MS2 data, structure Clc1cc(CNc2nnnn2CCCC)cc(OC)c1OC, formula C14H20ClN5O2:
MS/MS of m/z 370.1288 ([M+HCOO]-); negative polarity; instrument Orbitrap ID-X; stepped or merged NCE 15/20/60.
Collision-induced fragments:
       mz    height       ion
=============================
   42.009      0.36
   44.998      0.20
  324.123      1.00 C14H19ClN5O2-
